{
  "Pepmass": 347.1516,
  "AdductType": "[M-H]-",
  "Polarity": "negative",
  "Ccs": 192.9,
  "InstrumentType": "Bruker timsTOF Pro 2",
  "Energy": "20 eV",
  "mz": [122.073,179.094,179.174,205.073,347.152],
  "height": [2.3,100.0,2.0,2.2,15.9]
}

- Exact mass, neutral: 348.1586
- Formulas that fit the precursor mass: C20H20N4O2 (+0.7 ppm), C14H25ClF4N2O (-0.8 ppm), C16H25FO7 (+1.3 ppm), C9H22F2N6O6 (+5.7 ppm), C12H27ClF2N4OS (+7.6 ppm); 62 CHNOPSFCl formulas within 10 ppm
- What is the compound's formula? C20H20N4O2
- What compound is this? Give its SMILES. C1CC1c1cc(NC(=O)CNC(=O)Cc2cccc3ccccc23)[nH]n1
